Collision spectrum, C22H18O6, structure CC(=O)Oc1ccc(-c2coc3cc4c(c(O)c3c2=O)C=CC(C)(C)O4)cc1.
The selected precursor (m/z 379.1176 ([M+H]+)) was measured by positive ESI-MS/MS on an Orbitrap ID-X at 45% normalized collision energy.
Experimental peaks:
267.0648/0.04 283.0604/0.19 295.0599/0.12 295.0970/0.04 308.0682/0.05 309.0755/0.04 309.1118/0.03 319.0965/0.19 322.0838/0.09 325.0703/0.08 337.1070/1.00 379.1176/0.24
